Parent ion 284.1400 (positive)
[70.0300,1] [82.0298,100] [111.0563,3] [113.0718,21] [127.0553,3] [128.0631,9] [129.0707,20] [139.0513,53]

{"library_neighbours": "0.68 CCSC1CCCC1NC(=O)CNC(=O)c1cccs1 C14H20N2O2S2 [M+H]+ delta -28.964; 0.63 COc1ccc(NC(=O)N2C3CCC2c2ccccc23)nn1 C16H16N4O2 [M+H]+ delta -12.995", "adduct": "[M+H]+", "neutral_mass": "283.1321", "formula": "C16H17N3O2", "smiles": "CN(Cc1ccon1)C(=O)NC1C2Cc3ccccc3C21", "instrument": "Bruker timsTOF Pro 2", "collision_energy": "40 eV", "ccs": "234.9"}
